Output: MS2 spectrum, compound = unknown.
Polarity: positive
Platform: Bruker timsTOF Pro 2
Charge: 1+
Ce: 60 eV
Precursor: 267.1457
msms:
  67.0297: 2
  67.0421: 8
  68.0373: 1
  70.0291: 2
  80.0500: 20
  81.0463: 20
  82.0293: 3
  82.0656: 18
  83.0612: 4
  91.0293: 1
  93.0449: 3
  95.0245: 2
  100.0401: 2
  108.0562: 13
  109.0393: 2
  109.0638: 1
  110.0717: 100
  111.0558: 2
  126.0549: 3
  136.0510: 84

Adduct [M+H]+ -> M = 267.1457 - 1.0073 = 266.1384 Da
Of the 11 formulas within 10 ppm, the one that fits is C12H18N4O3 (+2.0 ppm, RDBE 6).
Fragment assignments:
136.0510 C6H6N3O+, loss of C6H13NO2
110.0717 C5H8N3+, loss of C7H11NO3
82.0656 C5H8N+, loss of C7H11N3O3
81.0463 C4H5N2+, loss of C8H14N2O3
80.0500 C5H6N+, loss of C7H13N3O3
Give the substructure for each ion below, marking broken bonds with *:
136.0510 *C(=O)Nc1ccnnc1C
110.0717 *Nc1ccnnc1C
81.0463 *c1ccnnc1*
Compound: (2S,4S)-2-(hydroxymethyl)-4-methoxy-N-(3-methylpyridazin-4-yl)pyrrolidine-1-carboxamide. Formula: C12H18N4O3. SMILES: COC1CC(CO)N(C(=O)Nc2ccnnc2C)C1.
